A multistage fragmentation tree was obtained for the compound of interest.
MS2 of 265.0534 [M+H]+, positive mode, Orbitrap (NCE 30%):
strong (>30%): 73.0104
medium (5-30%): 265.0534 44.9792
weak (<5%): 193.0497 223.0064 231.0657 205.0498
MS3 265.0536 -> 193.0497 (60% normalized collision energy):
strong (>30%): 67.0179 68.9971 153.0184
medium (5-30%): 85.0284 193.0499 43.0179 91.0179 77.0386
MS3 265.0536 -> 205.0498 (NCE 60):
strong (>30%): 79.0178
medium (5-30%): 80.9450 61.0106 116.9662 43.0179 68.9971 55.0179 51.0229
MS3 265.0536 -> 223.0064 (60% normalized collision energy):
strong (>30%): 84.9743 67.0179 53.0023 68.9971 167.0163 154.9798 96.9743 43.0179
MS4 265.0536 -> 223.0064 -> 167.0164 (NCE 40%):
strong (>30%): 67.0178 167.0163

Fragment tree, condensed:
C13H13O4S+ -(C3H4S)-> C10H9O4+
C13H13O4S+ -(C2H4S)-> C11H9O4+
C13H13O4S+ -(C3H6)-> C10H7O4S+ -(C2O2)-> C8H7O2S+
1. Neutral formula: C13H12O4S
2. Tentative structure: Cc1cc(=O)c2c(O)cc(OCC3CS3)cc2o1
3. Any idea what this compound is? HSP27 inhibitor J2
